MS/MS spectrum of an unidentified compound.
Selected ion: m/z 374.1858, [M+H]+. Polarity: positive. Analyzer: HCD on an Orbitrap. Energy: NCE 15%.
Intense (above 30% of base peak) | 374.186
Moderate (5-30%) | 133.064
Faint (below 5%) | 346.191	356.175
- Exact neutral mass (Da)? 373.1790
- What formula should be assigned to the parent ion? C23H24N3O2+
- For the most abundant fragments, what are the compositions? 133.064 C9H9O+
- Which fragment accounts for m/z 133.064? C9H9O+
- Determine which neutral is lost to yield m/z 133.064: C14H15N3O
- Top-ranked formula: C23H23N3O2
- Count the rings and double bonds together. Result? 14
- Moieties: amide, benzene ring, pyridine, piperidine
- Enter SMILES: C1Cc2ccccc2C(C(=O)N2CCC(c3ccc4cccnc4n3)CC2)O1
